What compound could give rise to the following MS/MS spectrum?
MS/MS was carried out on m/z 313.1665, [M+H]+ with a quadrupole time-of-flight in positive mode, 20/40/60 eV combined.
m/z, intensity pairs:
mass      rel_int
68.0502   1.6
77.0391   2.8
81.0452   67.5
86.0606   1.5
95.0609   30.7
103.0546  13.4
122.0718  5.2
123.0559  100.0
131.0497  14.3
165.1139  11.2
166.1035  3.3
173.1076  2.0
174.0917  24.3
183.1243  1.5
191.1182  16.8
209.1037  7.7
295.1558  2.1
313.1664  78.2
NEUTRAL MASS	312.1586
PRECURSOR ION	C17H21N4O2+
FRAGMENTS	191.1182 C11H15N2O+, 174.0917 C11H12NO+, 165.1139 C8H13N4+, 131.0497 C9H7O+, 123.0559 C6H7N2O+, 103.0546 C8H7+, 95.0609 C5H7N2+, 81.0452 C4H5N2+
FORMULA	C17H20N4O2
SMILES	C1C(=O)NCCN(C(=O)CCc2c[nH]cn2)C1c1ccccc1
